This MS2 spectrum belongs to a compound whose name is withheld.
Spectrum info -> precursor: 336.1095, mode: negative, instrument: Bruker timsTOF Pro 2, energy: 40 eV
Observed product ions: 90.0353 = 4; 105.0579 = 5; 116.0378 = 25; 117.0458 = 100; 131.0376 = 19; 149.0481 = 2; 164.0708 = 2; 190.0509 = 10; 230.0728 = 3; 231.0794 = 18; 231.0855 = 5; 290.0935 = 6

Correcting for [M-H]-, the parent compound comes out at 336.1095 + 1.0073 = 337.1168 Da.
Against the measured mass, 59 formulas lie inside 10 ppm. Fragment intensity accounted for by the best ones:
C12H16ClN9O +0.4 ppm, 98%
C11H16N9O2P +0.9 ppm, 100%
C12H15F4N5O2 +1.7 ppm, 98%
C17H15N5O3 -2.1 ppm, 97%
C9H17ClFN9O2 -3.0 ppm, 100%
Equal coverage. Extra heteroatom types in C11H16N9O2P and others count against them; C17H15N5O3 stands (-2.1 ppm, RDBE 13).
Top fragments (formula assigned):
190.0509 C10H8NO3-, loss of C7H6N4
90.0353 C6H4N-, loss of C11H10N4O3
Hence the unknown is COC(=O)c1ccc(C)c(NC(=O)c2ccc(-n3cnnn3)cc2)c1, corresponding to C17H15N5O3.
